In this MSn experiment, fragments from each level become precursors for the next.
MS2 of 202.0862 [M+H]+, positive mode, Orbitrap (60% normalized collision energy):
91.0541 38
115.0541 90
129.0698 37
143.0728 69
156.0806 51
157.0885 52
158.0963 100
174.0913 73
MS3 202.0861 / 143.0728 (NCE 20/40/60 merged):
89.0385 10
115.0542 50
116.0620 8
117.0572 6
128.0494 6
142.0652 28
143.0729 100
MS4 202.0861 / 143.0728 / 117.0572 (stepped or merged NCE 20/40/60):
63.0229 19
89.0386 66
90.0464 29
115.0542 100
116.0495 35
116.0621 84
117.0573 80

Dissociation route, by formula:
C12H12NO2+, minus C2H3O2 gives C10H9N+, minus C2H2 gives C8H7N+
formula	C12H11NO2
smiles	n1c(C)c(C)c(C(=O)O)c2ccccc12
